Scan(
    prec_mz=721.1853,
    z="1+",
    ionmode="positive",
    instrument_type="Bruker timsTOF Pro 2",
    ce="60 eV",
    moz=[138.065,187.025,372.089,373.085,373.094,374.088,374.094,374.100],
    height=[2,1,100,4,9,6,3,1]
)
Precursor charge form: [2M+Na]+. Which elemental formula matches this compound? C17H19NO5S. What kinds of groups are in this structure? carboxylic acid, methoxy, sulfonamide, benzene ring. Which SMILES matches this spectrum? COc1ccc(S(=O)(=O)NCCc2ccccc2C(=O)O)cc1C.
